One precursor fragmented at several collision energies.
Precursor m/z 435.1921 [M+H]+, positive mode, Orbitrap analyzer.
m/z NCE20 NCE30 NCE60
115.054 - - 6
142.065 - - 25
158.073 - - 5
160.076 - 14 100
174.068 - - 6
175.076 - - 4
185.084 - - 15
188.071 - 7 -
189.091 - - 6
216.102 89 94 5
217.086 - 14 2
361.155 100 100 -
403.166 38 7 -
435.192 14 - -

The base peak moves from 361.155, C22H21N2O3+, at the lowest energy to 160.076, C10H10NO+, at the highest.
FRAGMENTS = 403.166 C24H23N2O4+; 361.155 C22H21N2O3+; 217.086 C13H13O3+; 216.102 C13H14NO2+; 185.084 C12H11NO+; 160.076 C10H10NO+; 142.065 C10H8N+
FORMULA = C25H26N2O5
SMILES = O(C)C(=O)CC1c2cc(OC)c(OC)cc2CCN1C(=O)c1cc(C)c2ccccc2n1
